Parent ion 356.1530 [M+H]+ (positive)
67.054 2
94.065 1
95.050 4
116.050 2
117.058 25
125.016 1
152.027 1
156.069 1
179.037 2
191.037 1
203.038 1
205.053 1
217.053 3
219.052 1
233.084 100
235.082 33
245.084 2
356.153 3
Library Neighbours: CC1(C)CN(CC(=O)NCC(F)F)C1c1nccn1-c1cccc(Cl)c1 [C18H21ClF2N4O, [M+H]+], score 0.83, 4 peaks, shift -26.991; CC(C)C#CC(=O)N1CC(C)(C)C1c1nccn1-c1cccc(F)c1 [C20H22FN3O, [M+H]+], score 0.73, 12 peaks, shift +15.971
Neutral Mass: 355.1451
Candidate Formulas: C12H24Cl2FN7 (+0.8 ppm), C20H22ClN3O (+1.6 ppm), C10H19F6N5O2 (+4.0 ppm); 56 CHNOPSFCl formulas within 10 ppm
Formula: C20H22ClN3O
Precursor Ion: C20H23ClN3O+
Fragments: 233.084 C13H14ClN2+, 117.058 C8H7N+, 95.050 C6H7O+
Groups: amide, benzene ring, imidazole, aryl chloride, alkyne
Smiles: CC(C)C#CC(=O)N1CC(C)(C)C1c1nccn1-c1cccc(Cl)c1
Name: 1-{2-[1-(3-chlorophenyl)-1H-imidazol-2-yl]-3,3-dimethylazetidin-1-yl}-4-methylpent-2-yn-1-one
Instrument: Bruker timsTOF Pro 2
Collision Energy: stepped 20/40/60 eV
Ccs: 189.8
